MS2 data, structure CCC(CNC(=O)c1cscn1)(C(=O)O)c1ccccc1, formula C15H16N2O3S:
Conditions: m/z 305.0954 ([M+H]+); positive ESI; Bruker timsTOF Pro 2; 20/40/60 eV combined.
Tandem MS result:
s (over 30%) at m/z 111.9856 129.0124 131.0864 259.0905.
m (5 to 30%) at m/z 83.9902 91.0546 116.0626 141.0123.
w (up to 5%) at m/z 115.0536 261.0865.
